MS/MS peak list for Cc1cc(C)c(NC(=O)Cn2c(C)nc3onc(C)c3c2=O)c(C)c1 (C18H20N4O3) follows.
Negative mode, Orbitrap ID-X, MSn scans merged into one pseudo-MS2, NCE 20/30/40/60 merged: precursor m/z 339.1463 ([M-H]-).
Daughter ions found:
41.998 145
65.998 260
121.028 114
123.020 424
164.046 164
177.030 557
189.018 111
204.041 999
